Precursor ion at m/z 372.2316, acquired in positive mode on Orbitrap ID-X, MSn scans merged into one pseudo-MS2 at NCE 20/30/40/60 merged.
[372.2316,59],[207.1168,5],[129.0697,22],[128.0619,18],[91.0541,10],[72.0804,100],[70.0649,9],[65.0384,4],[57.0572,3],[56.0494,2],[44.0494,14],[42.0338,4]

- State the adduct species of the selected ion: [M+H]+
- Mass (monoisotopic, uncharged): 371.2249
- Formula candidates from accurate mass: C26H29NO (-1.6 ppm), C21H29F4N (+1.9 ppm), C15H31F2N3O5 (+3.1 ppm); 22 CHNOPSFCl formulas within 5 ppm
- Elemental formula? C26H29NO
- Formula, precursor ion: C26H30NO+
- Which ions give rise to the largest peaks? 207.1168 C16H15+, 129.0697 C10H9+, 128.0619 C10H8+, 91.0541 C7H7+, 72.0804 C4H10N+, 70.0649 C4H8N+, 65.0384 C5H5+, 44.0494 C2H6N+
- Number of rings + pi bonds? 13
- Compound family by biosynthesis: Shikimates and Phenylpropanoids / Flavonoids
- Please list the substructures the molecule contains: tertiary amine, benzene ring
- Assigned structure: CCC(=C(c1ccccc1)c1ccc(OCCN(C)C)cc1)c1ccccc1
- Which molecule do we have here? tamoxifen
